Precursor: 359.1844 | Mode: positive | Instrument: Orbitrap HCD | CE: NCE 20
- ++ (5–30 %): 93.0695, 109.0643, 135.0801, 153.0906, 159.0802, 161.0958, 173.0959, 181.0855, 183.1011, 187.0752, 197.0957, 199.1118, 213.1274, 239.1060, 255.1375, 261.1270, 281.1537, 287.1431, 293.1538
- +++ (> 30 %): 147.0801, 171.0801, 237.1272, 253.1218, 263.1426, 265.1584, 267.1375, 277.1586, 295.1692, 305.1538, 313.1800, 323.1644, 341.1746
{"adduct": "[M+H]+", "candidate_formulas": "C21H26O5 (-2.5 ppm), C9H24ClFN10O2 (+4.2 ppm), C14H32ClN2O4P (-4.7 ppm), C16H30Cl2F2N2 (+4.8 ppm), C17H22N6O3 (+5.0 ppm); 31 CHNOPSFCl formulas within 5 ppm", "formula": "C21H26O5", "fragments": "295.1692 C20H23O2+; 237.1272 C17H17O+; 147.0801 C10H11O+", "smiles": "C12=CC(=O)C=CC1(C)C1C(=O)CC3(C)C(CCC3(O)C(=O)CO)C1CC2", "name": "prednisone"}
